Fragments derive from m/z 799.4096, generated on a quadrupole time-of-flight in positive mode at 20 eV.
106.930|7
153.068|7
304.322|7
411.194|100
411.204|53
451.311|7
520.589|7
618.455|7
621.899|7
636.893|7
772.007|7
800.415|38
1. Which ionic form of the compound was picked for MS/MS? [2M+Na]+
2. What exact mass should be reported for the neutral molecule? 388.2086
3. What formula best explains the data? C18H27F3N4O2
4. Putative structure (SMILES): C12CC3CC(C1)CC(C3)C2(N)CNC(=O)N1CC(=O)N(CCC(F)(F)F)C1
5. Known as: N-[(2-aminoadamantan-2-yl)methyl]-4-oxo-3-(3,3,3-trifluoropropyl)imidazolidine-1-carboxamide
